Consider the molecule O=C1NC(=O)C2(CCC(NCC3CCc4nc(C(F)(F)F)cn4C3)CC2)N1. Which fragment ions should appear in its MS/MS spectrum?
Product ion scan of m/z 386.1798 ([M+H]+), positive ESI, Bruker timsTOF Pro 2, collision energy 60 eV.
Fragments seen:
69.0705=4% (C5H9+)
77.0394=5%
79.0545=30% (C6H7+)
81.0704=64% (C6H9+)
96.0813=100% (C6H10N+)
101.0353=13% (C3H5N2O2+)
113.0353=6% (C4H5N2O2+)
124.0761=92% (C7H10NO+)
125.0352=27% (C5H5N2O2+)
139.0869=4% (C7H11N2O+)
143.0433=4%
149.0332=12% (C5H4F3N2+)
163.0484=4% (C6H6F3N2+)
167.0822=51% (C8H11N2O2+)
171.0742=12%
183.0736=4%
191.0798=7% (C8H10F3N2+)
200.1004=6%
203.0798=5% (C9H10F3N2+)
220.1050=4% (C9H13F3N3+)
CCS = 177.7
